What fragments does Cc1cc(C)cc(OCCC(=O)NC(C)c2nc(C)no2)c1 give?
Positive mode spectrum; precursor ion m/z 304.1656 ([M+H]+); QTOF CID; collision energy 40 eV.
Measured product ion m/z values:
• 185.1079|100
• 177.0917|8
• 170.0833|19
• 169.0771|5
• 168.0810|10
• 158.0955|4
• 144.0814|18
• 143.0724|4
• 135.0809|42
• 123.0815|7
• 117.0703|6
• 111.0553|5
• 109.0288|8
• 107.0861|11
• 105.0701|50
• 79.0537|5
Collision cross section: 171.1
